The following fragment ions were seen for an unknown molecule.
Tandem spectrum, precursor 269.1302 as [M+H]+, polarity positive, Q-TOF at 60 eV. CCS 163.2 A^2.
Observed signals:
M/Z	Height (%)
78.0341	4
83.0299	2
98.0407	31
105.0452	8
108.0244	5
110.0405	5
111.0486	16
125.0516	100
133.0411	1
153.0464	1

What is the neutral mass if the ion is [M+H]+? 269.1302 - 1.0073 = 268.1229 Da.
The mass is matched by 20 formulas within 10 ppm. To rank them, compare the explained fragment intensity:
C13H17FN2O3 +2.2 ppm, 100%
C11H14F2N6 -7.0 ppm, 99%
C8H20N4O4S +8.9 ppm, 91%
C13H20N2O2S -6.1 ppm, 80%
Tied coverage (C13H17FN2O3 / C11H14F2N6). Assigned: C13H17FN2O3 | +2.2 ppm | RDBE 6
Reading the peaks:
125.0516 C6H6FN2+, loss of C7H12O3
111.0486 C6H6FN+, loss of C7H12NO3
110.0405 C6H5FN+, loss of C7H13NO3
108.0244 C6H3FN+, loss of C7H15NO3
105.0452 C6H5N2+, loss of C7H13FO3
Fragment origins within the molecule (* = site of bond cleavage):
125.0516 *Nc1ccc(N*)c(F)c1
Structure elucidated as O(C)C(=O)Nc1ccc(NC(=O)C(C)CC)cc1F; its formula is C13H17FN2O3.
